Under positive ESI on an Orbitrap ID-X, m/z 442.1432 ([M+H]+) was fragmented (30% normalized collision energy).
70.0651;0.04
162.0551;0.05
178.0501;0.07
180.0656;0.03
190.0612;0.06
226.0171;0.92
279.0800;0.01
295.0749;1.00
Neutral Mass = 441.1358
Candidate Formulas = C22H23N3O5S (+0.2 ppm), C15H28F4NO5PS (-0.6 ppm), C25H28ClNS2 (+1.7 ppm), C13H23ClF2N9O2P (-2.2 ppm), C23H19N7OS (-2.8 ppm); 114 CHNOPSFCl formulas within 5 ppm
Formula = C22H23N3O5S
Fragments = 295.0749 C13H15N2O4S+; 226.0171 C9H8NO4S+; 162.0551 C9H8NO2+
Smiles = C1Oc2cc(S(=O)(=O)N3CCCC3C(=O)N3CCc4ccccc43)c(C)cc2NC1=O
Name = 7-{[2-(2,3-DIHYDRO-1H-INDOLE-1-CARBONYL)PYRROLIDIN-1-YL]SULFONYL}-6-METHYL-3,4-DIHYDRO-2H-1,4-BENZOXAZIN-3-ONE
